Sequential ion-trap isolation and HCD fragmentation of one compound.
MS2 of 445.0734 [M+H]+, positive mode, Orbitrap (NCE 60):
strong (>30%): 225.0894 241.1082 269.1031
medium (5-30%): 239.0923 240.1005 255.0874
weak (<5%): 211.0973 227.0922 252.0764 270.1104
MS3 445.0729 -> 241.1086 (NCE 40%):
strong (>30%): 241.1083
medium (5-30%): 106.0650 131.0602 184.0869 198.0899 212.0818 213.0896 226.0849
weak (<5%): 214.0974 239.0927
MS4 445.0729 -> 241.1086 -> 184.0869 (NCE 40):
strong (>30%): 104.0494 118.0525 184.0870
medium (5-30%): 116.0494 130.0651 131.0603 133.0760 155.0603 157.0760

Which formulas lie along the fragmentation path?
C20H18ClN4O4S+ -(C7H5ClO3S)-> C13H13N4O+
1. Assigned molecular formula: C20H17ClN4O4S
2. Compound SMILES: COc1ccc(-c2cn3nc(OC)ccc3n2)cc1NS(=O)(=O)c1ccccc1Cl
